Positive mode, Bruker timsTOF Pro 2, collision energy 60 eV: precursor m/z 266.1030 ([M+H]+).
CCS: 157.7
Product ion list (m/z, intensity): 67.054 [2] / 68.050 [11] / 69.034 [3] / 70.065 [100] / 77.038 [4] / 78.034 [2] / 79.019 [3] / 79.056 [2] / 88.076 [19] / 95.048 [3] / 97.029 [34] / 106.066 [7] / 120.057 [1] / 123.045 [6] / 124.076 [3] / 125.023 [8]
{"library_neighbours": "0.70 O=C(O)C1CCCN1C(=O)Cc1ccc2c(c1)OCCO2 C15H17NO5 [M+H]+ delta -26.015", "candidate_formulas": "C13H15NO5 (+2.6 ppm), C11H17F2NO2S (+3.5 ppm), C11H20FNOS2 (-4.9 ppm); 16 CHNOPSFCl formulas within 10 ppm", "formula": "C13H15NO5", "fragments": "125.023 C6H5O3+, 97.029 C5H5O2+, 88.076 C4H10NO+, 70.065 C4H8N+, 68.050 C4H6N+", "groups": "amide; phenol; alcohol; benzene ring; pyrrolidine", "smiles": "O=C(C1COc2ccc(O)cc2O1)N1CCC(O)C1"}
